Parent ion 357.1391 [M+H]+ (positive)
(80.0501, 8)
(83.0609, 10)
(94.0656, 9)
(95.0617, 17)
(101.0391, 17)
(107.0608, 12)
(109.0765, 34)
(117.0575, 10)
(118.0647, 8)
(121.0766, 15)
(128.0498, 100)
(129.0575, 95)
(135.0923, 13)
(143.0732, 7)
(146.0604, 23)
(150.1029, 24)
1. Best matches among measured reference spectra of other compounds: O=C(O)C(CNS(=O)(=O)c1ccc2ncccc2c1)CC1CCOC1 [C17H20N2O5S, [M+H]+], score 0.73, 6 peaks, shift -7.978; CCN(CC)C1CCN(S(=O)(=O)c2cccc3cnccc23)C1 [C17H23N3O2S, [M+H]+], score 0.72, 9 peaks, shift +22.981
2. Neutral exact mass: 356.1307
3. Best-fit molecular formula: C18H20N4O2S
4. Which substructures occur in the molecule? sulfonamide; benzene ring; pyridine; piperidine; pyrazole
5. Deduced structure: Cn1nccc1C1CCCCN1S(=O)(=O)c1cccc2cnccc12
6. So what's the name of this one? 5-{[2-(1-methyl-1H-pyrazol-5-yl)piperidin-1-yl]sulfonyl}isoquinoline
7. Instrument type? Bruker timsTOF Pro 2
8. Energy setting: 60 eV
